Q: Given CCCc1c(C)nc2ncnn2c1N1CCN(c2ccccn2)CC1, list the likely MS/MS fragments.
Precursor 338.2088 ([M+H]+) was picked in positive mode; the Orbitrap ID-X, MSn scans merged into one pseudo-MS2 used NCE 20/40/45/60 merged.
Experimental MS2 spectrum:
# m/z;Int.
78.0337;0.515
96.0443;0.390
121.0759;0.489
131.0603;0.877
132.0682;0.691
147.0914;1.000
218.1400;0.378
338.2084;0.336
